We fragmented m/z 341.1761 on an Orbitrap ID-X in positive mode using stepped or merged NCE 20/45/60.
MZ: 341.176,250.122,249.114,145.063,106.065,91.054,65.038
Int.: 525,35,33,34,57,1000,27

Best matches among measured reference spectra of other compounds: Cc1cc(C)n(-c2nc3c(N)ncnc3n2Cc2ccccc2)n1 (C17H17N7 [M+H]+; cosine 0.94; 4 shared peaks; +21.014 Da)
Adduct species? [M+H]+
Proposed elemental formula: C22H20N4
What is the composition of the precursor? C22H21N4+
Top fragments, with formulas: 250.122 C15H14N4+; 249.114 C15H13N4+; 145.063 C8H7N3+; 106.065 C7H8N+; 91.054 C7H7+
Marker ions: 91.054 = benzyl/tropylium
What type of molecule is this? Diazanaphthalenes / Benzodiazines
Which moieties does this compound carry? benzene ring, pyrimidine
Proposed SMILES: c12ccccc1nc(NCc1ccccc1)nc2NCc1ccccc1
Record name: DBeQ
